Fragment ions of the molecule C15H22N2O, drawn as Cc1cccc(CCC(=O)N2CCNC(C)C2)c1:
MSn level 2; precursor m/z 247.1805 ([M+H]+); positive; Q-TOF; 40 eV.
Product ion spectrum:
strong (>30%): 101.1076 [C5H13N2+] 105.0699 [C8H9+] 119.0858 [C9H11+]
medium (5-30%): 79.0545 [C6H7+] 84.0810 [C5H10N+] 91.0545 [C7H7+] 103.0541 [C8H7+] 117.0700 [C9H9+]
weak (<5%): 77.0382 [C6H5+] 99.0924 [C5H11N2+] 146.0970 [C10H12N+]
Ion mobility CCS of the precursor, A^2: 154.7
